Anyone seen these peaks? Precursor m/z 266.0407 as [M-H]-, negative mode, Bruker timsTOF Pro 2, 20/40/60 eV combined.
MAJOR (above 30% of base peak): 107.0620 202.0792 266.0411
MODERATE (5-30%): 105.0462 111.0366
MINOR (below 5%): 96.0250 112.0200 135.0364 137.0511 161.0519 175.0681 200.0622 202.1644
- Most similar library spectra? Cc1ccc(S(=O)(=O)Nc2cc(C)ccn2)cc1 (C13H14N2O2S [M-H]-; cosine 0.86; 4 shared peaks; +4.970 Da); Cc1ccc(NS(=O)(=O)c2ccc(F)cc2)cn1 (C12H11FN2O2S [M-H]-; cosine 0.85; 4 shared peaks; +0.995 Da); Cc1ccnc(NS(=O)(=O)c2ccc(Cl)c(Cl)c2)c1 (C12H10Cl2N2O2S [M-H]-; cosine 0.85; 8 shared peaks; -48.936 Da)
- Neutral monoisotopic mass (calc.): 267.0478
- Formula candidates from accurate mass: C5H9F4N3O5 (+0.5 ppm), C11H10FN3O2S (+0.8 ppm), C9H15FNO3PS (-5.4 ppm); 33 CHNOPSFCl formulas within 10 ppm
- Suggest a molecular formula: C11H10FN3O2S
- Label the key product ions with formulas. 107.0620 C6H7N2-; 105.0462 C6H5N2-
- What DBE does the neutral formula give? 8
- What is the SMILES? Cc1ccnc(NS(=O)(=O)c2cncc(F)c2)c1
- Putative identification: 5-fluoro-N-(4-methylpyridin-2-yl)pyridine-3-sulfonamide
